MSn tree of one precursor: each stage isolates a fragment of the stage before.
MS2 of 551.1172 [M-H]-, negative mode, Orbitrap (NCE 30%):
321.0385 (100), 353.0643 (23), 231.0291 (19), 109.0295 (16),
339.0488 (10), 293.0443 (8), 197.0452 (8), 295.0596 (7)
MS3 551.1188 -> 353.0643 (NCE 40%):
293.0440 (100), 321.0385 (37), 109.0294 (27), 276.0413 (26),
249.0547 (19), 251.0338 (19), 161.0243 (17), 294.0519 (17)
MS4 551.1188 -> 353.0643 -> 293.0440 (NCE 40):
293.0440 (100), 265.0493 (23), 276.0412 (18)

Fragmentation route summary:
C28H23O12- -(C9H10O5)-> C19H13O7- -(C2H4O2)-> C17H9O5-
Give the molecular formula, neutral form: C28H24O12. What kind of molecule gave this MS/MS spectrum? 2-arylbenzofuran flavonoids. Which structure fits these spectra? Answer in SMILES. COC(=O)C1c2c(C=CC(=O)OC(Cc3ccc(O)c(O)c3)C(=O)O)ccc(O)c2OC1c1ccc(O)c(O)c1. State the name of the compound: Monomethyl lithospermate. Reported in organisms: Salvia miltiorrhiza, Lithospermum erythrorhizon.
